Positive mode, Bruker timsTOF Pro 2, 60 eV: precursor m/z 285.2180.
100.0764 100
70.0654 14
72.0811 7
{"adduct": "[M+H]+", "neutral_mass": "284.2100", "formula": "C15H28N2O3", "rdbe": "3", "smiles": "C1CN(CC(=O)NCC2CCOC2C(C)(C)C)CCO1", "name": "N-{[(2S,3R)-2-tert-butyloxolan-3-yl]methyl}-2-(morpholin-4-yl)acetamide"}
